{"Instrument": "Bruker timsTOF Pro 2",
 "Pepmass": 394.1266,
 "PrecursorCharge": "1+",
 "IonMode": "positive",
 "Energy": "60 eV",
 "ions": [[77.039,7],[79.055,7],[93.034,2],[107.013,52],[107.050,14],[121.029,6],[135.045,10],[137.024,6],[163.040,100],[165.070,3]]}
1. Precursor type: [M+H]+
2. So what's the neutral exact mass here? 393.1188
3. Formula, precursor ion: C20H19F3NO4+
4. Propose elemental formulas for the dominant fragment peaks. 107.013 C6H3O2+, 79.055 C6H7+, 77.039 C6H5+
5. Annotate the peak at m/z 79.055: C6H7+
6. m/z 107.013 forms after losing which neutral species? C14H16F3NO2
7. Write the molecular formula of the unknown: C20H18F3NO4
8. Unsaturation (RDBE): 11
9. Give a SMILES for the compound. O=C(c1cccc2c1OCCO2)N1CCOC(c2cccc(C(F)(F)F)c2)C1
